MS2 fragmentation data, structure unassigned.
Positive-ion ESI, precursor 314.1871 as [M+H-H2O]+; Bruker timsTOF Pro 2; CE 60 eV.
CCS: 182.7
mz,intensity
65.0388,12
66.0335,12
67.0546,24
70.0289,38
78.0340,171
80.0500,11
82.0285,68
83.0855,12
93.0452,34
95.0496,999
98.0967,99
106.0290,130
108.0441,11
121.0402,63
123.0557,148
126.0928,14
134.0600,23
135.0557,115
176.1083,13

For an [M+H-H2O]+ ion, the uncharged species has mass 314.1871 + 17.0033 = 331.1904 Da.
My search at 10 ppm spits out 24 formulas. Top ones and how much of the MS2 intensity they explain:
C15H26FN3O4 -1.0 ppm, 94%
C18H25N3O3 +2.4 ppm, 93%
C12H26N7O2P +5.5 ppm, 93%
C11H22FN9O2 +7.1 ppm, 94%
Result: C18H25N3O3 (+2.4 ppm, RDBE 8). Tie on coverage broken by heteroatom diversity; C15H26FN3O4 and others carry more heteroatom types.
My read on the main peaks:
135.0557 C7H7N2O+, loss of C11H17NO
123.0557 C6H7N2O+, loss of C12H17NO
106.0290 C6H4NO+, loss of C12H20N2O
98.0967 C6H12N+, loss of C12H12N2O2
95.0496 C6H7O+, loss of C12H17N3O
82.0285 C4H4NO+, loss of C14H20N2O
78.0340 C5H4N+, loss of C13H20N2O2
Cleaved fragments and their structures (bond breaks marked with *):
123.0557 *CN1CCN(C(*)=O)CC1
95.0496 *Oc1ccccc1*
These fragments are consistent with 2-({1-[4-(2-hydroxybutyl)piperazin-1-yl]-1-oxopropan-2-yl}oxy)benzonitrile, C18H25N3O3 (O=C(C(C)Oc1ccccc1C#N)N1CCN(CC(O)CC)CC1).
